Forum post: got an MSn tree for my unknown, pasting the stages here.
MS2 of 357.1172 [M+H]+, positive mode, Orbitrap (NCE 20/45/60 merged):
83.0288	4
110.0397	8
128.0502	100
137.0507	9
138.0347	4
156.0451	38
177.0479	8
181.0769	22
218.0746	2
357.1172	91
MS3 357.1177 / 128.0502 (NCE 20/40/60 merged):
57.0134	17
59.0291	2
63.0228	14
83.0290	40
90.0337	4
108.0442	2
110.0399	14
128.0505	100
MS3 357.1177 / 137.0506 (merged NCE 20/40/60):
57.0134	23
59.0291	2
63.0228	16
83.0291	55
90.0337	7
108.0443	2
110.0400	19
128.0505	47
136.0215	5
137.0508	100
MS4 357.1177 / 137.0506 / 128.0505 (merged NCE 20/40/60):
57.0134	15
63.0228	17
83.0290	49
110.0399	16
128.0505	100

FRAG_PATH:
C18H18FN4OS+, minus C11H12N2OS gives C7H6FN2+
- What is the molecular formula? C18H17FN4OS
- Resolved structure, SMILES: Cc1cc(F)cnc1C(=O)N1CCN(c2nsc3ccccc23)CC1
